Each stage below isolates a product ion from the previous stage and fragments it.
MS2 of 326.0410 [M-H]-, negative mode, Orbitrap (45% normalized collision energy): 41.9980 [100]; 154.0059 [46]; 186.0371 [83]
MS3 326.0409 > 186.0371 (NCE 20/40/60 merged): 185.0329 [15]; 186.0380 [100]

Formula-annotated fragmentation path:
C18H13ClNOS- -(C7H5ClO)-> C11H8NS-
{"formula": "C18H14ClNOS", "smiles": "O=C(NCc1ccccc1-c1ccsc1)c1cccc(Cl)c1"}
